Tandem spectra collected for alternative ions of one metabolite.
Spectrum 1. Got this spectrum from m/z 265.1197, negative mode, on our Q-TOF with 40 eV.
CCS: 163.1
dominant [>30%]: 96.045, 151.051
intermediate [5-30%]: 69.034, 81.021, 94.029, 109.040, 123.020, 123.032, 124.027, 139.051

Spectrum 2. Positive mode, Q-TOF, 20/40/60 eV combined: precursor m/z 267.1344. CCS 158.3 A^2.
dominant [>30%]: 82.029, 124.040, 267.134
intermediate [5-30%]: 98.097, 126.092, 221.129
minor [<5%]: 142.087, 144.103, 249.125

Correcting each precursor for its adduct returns 266.1270 from 265.1197 as [M-H]-; 266.1271 from 267.1344 as [M+H]+.
Q: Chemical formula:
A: C13H18N2O4
Q: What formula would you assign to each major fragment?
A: from the [M-H]- precursor, 151.051 C7H7N2O2-, 139.051 C6H7N2O2-, 123.032 C6H5NO2-, 109.040 C5H5N2O-, 96.045 C5H6NO-
Q: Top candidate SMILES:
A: Cc1noc(C)c1C(=O)N1CC(C)C(C)(C(=O)O)C1
Q: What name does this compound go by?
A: rac-(3R,4R)-1-(3,5-dimethyl-1,2-oxazole-4-carbonyl)-3,4-dimethylpyrrolidine-3-carboxylic acid
